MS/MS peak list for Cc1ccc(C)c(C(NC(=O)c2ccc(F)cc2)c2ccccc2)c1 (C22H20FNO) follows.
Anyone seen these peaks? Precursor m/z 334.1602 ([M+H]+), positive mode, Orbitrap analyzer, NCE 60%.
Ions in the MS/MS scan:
strong (>30%): 165.0698 180.0932 [C14H12+]
medium (5-30%): 153.0697 166.0777 167.0854 178.0776 [C14H10+] 179.0855 [C14H11+] 195.1167 [C15H15+]
